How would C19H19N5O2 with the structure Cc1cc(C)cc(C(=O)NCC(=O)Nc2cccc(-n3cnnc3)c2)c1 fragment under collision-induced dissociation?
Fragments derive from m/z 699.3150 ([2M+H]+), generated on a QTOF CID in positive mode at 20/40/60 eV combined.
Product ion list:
mz,intensity
105.069,4
133.066,44
161.083,6
350.162,100
CCS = 286.6
